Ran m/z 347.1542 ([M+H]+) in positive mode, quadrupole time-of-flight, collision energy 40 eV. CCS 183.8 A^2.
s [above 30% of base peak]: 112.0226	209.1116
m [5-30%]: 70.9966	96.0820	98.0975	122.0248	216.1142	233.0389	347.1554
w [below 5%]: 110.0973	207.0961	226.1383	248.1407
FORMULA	C17H22N4O2S
SMILES	Cc1nc(CN2CCC(CNC(=O)c3cccnc3O)CC2)cs1
